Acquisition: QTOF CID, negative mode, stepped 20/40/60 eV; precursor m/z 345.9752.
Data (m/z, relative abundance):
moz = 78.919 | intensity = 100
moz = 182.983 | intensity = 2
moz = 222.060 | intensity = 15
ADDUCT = [M-H]-
FORMULA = C12H14BrNO4S
SMILES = Cc1ccc(S(=O)(=O)NC2(CC(=O)O)CC2)c(Br)c1
NAME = 2-[1-(2-bromo-4-methylbenzenesulfonamido)cyclopropyl]acetic acid
